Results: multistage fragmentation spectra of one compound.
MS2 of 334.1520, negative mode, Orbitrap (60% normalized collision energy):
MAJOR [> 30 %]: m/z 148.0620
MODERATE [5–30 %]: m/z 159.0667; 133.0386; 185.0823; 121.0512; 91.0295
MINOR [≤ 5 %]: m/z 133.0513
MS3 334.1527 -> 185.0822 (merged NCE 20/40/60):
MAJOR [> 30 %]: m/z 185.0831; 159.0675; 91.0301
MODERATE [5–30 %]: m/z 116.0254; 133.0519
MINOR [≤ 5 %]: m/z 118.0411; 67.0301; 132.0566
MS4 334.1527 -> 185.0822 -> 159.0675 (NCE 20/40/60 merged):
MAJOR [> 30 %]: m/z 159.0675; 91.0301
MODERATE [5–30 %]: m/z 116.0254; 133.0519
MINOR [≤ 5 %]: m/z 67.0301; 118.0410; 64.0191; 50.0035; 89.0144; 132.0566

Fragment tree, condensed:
C16H16N9- -(C6H7N5)-> C10H9N4- -(C2H2)-> C8H7N4-
ADDUCT: [M-H]-
FORMULA: C16H17N9
SMILES: Cn1cnc2c(N3CCN(c4ncnc5cc[nH]c45)CC3)ncnc21
